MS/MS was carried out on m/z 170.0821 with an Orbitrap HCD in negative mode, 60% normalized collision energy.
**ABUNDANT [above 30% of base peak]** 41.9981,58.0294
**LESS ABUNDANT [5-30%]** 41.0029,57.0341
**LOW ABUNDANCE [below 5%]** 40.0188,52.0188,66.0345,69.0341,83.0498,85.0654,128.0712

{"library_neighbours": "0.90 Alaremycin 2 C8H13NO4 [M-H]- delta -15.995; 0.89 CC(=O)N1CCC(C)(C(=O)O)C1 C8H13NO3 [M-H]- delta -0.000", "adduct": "[M-H]-", "neutral_mass": "171.0895", "candidate_formulas": "C8H13NO3 (-1.0 ppm)", "formula": "C8H13NO3", "fragments": "58.0294 C2H4NO-, 41.9981 CNO-, 41.0029 C2HO-", "class": "Organic acids and derivatives / Carboxylic acids and derivatives", "smiles": "CC(=O)NC(C)(C(=O)O)C1CC1", "name": "2-cyclopropyl-2-acetamidopropanoic acid"}
